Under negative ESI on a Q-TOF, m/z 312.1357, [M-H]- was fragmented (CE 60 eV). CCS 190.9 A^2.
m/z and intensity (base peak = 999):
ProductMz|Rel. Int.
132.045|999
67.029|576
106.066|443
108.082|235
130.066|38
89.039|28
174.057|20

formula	C17H19N3O3
rdbe	10
smiles	Cc1cc(NC(=O)c2ccnn2C2CCCC2)ccc1C(=O)O
